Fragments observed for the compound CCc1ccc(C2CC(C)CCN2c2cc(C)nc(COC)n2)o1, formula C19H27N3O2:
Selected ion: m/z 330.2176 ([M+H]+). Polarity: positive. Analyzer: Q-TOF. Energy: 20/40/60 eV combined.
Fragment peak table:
[330.218, 100] [C19H28N3O2+] [234.161, 11] [C13H20N3O+] [123.080, 9] [C8H11O+] [177.128, 9] [C12H17O+] [150.103, 8] [C8H12N3+] [154.098, 7] [C7H12N3O+] [166.098, 7] [C8H12N3O+] [107.060, 5] [C6H7N2+] [109.067, 5] [180.114, 4] [C9H14N3O+] [122.072, 4] [C6H8N3+] [135.081, 4] [C9H11O+] [167.105, 3] [148.087, 3] [C8H10N3+] [149.096, 3] [C10H13O+] [93.045, 3] [C5H5N2+]
Ion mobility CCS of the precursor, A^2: 186.5
